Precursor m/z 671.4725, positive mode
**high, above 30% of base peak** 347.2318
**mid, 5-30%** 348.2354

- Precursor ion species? [2M+Na]+
- Mass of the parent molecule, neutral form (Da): 324.2413
- Empirical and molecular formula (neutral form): C18H32N2O3
- Instrument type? Bruker timsTOF Pro 2
- Collision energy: stepped 20/40/60 eV
- CCS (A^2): 261.5
